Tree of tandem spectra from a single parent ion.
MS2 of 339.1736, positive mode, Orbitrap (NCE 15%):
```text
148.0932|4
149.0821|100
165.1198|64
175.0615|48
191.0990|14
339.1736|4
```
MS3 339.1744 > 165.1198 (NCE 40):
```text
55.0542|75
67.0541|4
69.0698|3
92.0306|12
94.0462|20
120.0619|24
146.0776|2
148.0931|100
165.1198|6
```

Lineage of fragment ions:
C15H21F2N6O+ -(C8H6N4O)-> C7H15F2N2+
adduct: [M+H]+
formula: C15H20F2N6O
smiles: Cc1cc2nccc(NC(=O)NC3CCN(CC(F)F)CC3)n2n1
